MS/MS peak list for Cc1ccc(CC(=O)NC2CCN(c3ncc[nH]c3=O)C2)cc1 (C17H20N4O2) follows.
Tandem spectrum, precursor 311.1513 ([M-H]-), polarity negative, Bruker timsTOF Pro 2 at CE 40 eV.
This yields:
peaks <- data.frame(mz = c(179.094, 109.028, 162.068, 110.036, 136.051),
  intensity = c(100, 9, 7, 4, 2))
Ion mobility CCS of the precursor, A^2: 173.9
